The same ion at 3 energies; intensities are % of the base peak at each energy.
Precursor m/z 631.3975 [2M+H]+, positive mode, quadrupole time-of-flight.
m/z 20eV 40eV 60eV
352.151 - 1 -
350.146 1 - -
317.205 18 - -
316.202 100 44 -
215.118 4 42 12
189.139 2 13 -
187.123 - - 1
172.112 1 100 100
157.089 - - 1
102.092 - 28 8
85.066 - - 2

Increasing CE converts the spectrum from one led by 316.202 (C18H26N3O2+) to one led by 172.112 (C12H14N+).
1. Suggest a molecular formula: C18H25N3O2
2. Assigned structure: Cc1ccc2c(CCNC(=O)NC3CCOCC3)cn(C)c2c1
